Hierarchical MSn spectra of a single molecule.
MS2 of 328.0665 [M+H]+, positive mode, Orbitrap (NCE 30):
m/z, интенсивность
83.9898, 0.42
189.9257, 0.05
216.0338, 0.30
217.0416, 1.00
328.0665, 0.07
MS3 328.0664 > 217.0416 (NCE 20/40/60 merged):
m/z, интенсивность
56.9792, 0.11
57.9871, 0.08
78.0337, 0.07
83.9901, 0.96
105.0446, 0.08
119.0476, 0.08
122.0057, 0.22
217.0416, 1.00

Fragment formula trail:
C15H11FN5OS+ -(C6H4FO)-> C9H7N5S+
Q: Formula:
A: C15H10FN5OS
Q: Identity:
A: 4-fluorophenyl [6-(3-pyridinyl)[1,2,4]triazolo[3,4-b][1,3,4]thiadiazol-3-yl]methyl ether
Q: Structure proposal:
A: Fc1ccc(OCc2nnc3sc(-c4cccnc4)nn23)cc1
